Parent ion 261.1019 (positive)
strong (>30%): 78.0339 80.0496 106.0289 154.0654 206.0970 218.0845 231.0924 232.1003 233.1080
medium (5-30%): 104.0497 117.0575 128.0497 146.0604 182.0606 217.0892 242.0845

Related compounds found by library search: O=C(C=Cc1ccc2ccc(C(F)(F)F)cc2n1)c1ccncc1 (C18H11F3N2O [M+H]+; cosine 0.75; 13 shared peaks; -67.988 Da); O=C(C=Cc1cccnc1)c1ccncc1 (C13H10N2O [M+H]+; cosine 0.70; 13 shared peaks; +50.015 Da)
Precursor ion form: [M+H]+
What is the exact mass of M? 260.0950
Formulas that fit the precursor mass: C9H13F5N2O (-0.7 ppm), C17H12N2O (-1.3 ppm), C7H18F2N4S2 (+2.0 ppm), C11H17ClF4 (-3.3 ppm), C7H18FN2O5P (+3.4 ppm); 12 CHNOPSFCl formulas within 5 ppm
Top-ranked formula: C17H12N2O
Precursor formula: C17H13N2O+
Can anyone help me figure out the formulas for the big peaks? 233.1080 C16H13N2+, 232.1003 C16H12N2+, 106.0289 C6H4NO+, 80.0496 C5H6N+, 78.0339 C5H4N+
Name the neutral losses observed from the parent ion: CO (carbon monoxide) to 233.1080
Substructure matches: ketone; benzene ring; pyridine
Structure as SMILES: n1c(C=CC(=O)c2ccncc2)ccc2ccccc12
Instrument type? Orbitrap ID-X
CE: 60% (normalized)
